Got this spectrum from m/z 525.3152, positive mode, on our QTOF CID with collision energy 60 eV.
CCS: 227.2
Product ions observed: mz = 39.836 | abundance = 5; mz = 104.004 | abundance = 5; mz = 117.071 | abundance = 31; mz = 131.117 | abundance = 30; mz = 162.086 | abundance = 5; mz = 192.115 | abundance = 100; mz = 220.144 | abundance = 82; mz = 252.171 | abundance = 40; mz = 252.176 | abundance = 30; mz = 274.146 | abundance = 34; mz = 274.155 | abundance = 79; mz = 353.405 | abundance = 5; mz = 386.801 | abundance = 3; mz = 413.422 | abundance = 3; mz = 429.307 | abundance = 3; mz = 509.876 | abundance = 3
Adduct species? [2M+Na]+. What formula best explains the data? C13H21N3O2. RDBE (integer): 5. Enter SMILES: n12c(nnc1C1(OC)CCOC1)CCC(C)(C)C2.
